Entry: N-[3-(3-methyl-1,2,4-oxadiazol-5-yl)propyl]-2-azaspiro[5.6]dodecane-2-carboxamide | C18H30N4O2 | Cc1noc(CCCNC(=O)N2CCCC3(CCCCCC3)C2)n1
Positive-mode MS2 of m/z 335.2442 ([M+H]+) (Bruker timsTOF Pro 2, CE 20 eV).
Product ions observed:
   Product m/z       Relative     annotation
--------------------------------------------
       168.077          0.137     C7H10N3O2+
       168.175          0.313       C11H22N+
       194.154          1.000      C12H20NO+
       335.245          0.857    C18H31N4O2+
Ion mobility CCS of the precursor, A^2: 184.7
